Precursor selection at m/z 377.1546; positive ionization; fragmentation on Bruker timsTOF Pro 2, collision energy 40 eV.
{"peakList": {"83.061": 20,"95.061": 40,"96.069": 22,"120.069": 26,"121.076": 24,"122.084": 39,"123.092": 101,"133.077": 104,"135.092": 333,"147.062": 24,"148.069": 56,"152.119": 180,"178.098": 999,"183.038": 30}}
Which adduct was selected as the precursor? [M+H]+. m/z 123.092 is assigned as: C7H11N2+. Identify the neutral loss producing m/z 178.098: C10H11ClFN. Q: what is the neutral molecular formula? C19H22ClFN4O. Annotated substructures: urea; benzene ring; pyrrolidine; imidazole; aryl fluoride; aryl chloride. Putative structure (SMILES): Cn1ccnc1C1CCN(C(=O)NCC2(c3ccc(F)cc3Cl)CC2)C1. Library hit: N-{[1-(2-chloro-4-fluorophenyl)cyclopropyl]methyl}-3-(1-methyl-1H-imidazol-2-yl)pyrrolidine-1-carboxamide.
